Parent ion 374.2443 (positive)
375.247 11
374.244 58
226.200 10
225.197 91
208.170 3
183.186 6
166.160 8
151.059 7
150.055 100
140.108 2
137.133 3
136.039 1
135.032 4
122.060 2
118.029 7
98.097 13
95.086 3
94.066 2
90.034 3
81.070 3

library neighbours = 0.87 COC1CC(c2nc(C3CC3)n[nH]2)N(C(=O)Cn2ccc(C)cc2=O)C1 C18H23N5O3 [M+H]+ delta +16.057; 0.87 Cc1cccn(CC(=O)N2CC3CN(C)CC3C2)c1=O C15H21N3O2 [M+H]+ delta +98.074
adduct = [M+H]+
formula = C21H31N3O3
smiles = COc1ccc(CC(=O)N2CCC(C3CCCCCN3C(C)=O)CC2)nc1
instrument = Bruker timsTOF Pro 2
collision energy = stepped 20/40/60 eV
ccs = 186.9
